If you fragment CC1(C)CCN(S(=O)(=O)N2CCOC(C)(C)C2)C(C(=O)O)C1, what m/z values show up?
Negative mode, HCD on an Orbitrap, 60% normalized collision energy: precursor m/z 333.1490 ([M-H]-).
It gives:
#mz;int;label
63.9619;100.0;O2S-
64.9698;86.5;HO2S-
178.0538;25.5;C6H12NO3S-
92.0375;3.8;
